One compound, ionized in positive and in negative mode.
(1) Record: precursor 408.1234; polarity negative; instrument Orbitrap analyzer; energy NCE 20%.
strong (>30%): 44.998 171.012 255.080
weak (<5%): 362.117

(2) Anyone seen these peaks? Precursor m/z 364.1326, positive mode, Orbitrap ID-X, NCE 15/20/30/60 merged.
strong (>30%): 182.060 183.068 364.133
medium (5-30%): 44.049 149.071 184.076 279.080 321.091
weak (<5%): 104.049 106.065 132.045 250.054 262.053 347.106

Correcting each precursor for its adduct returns 363.1252 from 408.1234 as [M+HCOO]-; 363.1253 from 364.1326 as [M+H]+.
1. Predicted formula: C17H21N3O4S
2. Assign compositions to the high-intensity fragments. from the [M+H]+ precursor, 321.091 C15H17N2O4S+; 184.076 C12H10NO+; 182.060 C12H8NO+; 149.071 C8H9N2O+; 44.049 C2H6N+
3. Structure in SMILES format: C(=O)(CC(C)N)NCc1cccnc1Oc1cccc(S(C)(=O)=O)c1
